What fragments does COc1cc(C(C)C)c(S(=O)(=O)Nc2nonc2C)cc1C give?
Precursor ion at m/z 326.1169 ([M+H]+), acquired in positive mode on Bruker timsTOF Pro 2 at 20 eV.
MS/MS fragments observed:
149.0964 143
163.1119 67
164.1198 999
181.0688 62
185.0272 176
209.0632 130
227.0740 309
284.0707 202
CCS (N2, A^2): 175.7
